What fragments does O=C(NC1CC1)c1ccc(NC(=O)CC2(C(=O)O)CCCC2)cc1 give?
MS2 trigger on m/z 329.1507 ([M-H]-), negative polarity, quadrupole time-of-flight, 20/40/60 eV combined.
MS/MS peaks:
175.088:100[C10H11N2O-] 92.050:41[C6H6N-] 329.150:40[C18H21N2O4-] 153.055:22[C8H9O3-] 147.056:5[C8H7N2O-] 311.140:4[C18H19N2O3-] 109.065:4[C7H9O-] 285.160:3[C17H21N2O2-]
CCS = 189.6
